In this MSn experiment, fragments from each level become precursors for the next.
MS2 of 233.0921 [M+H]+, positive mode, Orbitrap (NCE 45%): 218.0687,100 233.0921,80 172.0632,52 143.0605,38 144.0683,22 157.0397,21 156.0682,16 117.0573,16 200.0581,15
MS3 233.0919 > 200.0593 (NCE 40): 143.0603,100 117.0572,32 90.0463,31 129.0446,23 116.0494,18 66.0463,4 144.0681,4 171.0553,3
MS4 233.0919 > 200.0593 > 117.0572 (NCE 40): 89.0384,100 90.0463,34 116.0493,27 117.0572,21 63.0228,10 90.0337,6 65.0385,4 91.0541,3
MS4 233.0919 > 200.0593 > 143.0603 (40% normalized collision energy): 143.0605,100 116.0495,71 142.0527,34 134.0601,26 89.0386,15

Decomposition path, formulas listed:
C12H13N2O3+ -(CH5O)-> C11H8N2O2+ -(C2HO2)-> C9H7N2+
{"formula": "C12H12N2O3", "smiles": "COc1ccc(C)cc1-n1ccc(C(=O)O)n1"}
